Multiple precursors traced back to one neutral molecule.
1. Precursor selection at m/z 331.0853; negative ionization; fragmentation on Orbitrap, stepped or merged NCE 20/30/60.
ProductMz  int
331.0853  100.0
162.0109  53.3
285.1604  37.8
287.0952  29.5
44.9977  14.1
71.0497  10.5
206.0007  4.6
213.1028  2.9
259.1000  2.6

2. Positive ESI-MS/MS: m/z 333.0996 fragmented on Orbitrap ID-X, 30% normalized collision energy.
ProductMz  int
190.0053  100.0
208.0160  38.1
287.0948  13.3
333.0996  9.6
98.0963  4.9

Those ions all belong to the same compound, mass 332.0926 from 331.0853 as [M-H]-; 332.0923 from 333.0996 as [M+H]+.
Question: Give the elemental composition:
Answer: C17H17ClN2O3
Question: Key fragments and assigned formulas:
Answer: from the [M+H]+ precursor, 287.0948 C16H16ClN2O+, 190.0053 C10H5ClNO+, 98.0963 C6H12N+
Question: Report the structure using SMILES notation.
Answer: CC1(C(=O)O)CCCN(C(=O)c2ccc(Cl)c3cccnc23)C1
